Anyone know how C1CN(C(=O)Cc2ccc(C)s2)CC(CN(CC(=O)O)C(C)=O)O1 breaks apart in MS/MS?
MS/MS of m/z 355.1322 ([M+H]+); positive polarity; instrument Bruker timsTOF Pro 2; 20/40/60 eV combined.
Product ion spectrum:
313.1226 100
111.0268 63
355.1344 26
267.1172 16
100.0767 13
139.0215 11
114.0544 10
182.0655 9
175.1095 9
224.0746 8
199.1092 8
86.0607 7
Ion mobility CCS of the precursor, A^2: 178.5
